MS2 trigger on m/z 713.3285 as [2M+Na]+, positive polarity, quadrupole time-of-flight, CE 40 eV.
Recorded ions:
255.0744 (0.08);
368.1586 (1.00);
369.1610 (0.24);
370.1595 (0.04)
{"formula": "C18H23N3O4", "fragments": "368.1586 C18H23N3NaO4+", "groups": "carboxylic acid; amide; benzene ring", "smiles": "Cc1ccc(-c2noc(CCC(=O)NC(C(=O)O)C(C)(C)C)n2)cc1"}
